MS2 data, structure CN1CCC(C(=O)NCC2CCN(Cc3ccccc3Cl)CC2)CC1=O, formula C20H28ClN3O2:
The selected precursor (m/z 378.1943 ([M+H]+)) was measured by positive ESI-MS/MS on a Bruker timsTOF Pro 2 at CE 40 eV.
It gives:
strong (>30%): 125.0159 [C7H6Cl+] 378.1944 [C20H29ClN3O2+] 222.1052 [C13H17ClN+]
medium (5-30%): 140.0712 [C7H10NO2+] 96.0816 [C6H10N+]
weak (<5%): 252.1708 [C13H22N3O2+] 220.0888 [C13H15ClN+] 98.0974 [C6H12N+] 157.0981 [C7H13N2O2+]
CCS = 181.8
